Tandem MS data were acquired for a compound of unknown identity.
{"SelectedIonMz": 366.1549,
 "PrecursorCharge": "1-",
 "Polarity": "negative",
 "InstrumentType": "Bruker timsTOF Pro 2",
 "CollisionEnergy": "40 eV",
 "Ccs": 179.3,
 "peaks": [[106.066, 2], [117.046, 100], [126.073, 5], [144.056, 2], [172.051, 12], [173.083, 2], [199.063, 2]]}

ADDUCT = [M-H]-
FORMULA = C17H20F3N5O
SMILES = CC1(C)C(C(F)(F)F)CCN1C(=O)NCc1ncnn1-c1ccccc1
NAME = 2,2-dimethyl-N-[(1-phenyl-1H-1,2,4-triazol-5-yl)methyl]-3-(trifluoromethyl)pyrrolidine-1-carboxamide
